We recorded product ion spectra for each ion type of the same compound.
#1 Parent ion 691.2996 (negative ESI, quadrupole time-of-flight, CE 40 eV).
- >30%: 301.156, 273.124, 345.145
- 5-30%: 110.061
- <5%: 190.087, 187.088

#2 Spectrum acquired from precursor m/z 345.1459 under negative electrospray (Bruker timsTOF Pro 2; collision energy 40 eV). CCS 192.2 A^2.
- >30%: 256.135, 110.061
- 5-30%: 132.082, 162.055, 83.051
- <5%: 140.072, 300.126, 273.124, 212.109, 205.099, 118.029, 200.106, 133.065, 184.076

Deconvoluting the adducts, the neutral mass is 346.1534 from 691.2996 as [2M-H]-; 346.1532 from 345.1459 as [M-H]-.
- Formula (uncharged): C18H22N2O5
- Determine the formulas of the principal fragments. from the [2M-H]- precursor, 345.145 C18H21N2O5-; 301.156 C17H21N2O3-; 273.124 C15H17N2O3-; 190.087 C11H12NO2-; 110.061 C6H8NO-
- Structure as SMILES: C1CN(C(=O)c2ccccc2OCC)CCN1C(=O)C1(C(=O)O)CC1
